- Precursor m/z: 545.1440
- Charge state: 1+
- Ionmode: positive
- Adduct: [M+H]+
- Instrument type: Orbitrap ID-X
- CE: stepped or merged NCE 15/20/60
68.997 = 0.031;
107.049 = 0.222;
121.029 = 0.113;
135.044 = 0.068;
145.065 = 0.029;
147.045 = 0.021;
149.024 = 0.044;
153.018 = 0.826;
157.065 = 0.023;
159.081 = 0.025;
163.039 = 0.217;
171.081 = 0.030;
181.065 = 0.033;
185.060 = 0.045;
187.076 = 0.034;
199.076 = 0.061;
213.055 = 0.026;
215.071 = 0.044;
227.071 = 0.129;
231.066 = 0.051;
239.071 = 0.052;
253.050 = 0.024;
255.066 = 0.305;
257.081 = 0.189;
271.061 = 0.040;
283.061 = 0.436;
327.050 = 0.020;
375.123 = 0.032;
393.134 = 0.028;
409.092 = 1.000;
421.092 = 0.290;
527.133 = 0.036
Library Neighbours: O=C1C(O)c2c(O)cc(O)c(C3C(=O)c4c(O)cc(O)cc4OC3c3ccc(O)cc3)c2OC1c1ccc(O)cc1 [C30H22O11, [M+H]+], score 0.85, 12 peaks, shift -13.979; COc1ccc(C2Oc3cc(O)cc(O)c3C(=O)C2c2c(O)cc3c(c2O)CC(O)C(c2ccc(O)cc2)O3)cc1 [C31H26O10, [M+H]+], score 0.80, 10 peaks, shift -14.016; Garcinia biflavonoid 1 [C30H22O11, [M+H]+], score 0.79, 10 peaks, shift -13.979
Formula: C30H24O10
Fragments: 421.092 C23H17O8+, 409.092 C22H17O8+, 283.061 C16H11O5+, 255.066 C15H11O4+, 153.018 C7H5O4+
Class: Biflavonoids and polyflavonoids
Groups: ketone, phenol, alcohol, benzene ring
Smiles: O=C1c2c(O)cc(O)cc2OC(c2ccc(O)cc2)C1c1c(O)cc(O)c2c1OC(c1ccc(O)cc1)C(O)C2
